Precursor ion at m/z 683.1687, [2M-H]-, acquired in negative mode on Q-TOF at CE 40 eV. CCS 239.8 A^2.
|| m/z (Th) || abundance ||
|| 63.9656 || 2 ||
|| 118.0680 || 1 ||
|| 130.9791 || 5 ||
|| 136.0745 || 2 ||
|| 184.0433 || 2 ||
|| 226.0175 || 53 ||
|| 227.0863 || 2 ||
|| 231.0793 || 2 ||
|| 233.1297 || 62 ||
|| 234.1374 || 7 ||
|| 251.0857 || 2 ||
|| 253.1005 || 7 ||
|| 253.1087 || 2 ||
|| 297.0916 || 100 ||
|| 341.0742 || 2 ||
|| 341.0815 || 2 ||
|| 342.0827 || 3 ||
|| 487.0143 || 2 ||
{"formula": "C14H18N2O6S", "smiles": "O=C(O)c1ccc(S(=O)(=O)N2CCCC2C(=O)N2CCCC2)o1"}
